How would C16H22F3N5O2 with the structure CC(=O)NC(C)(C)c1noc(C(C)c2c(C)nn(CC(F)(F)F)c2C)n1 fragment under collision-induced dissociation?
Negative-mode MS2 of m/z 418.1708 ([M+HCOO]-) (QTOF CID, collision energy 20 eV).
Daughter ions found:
# S, over 30%
372.1639
# M, 5 to 30%
178.0788 198.0842 218.0878
# W, up to 5%
218.0924 246.0807 246.0881 246.0930 246.1027 357.1428
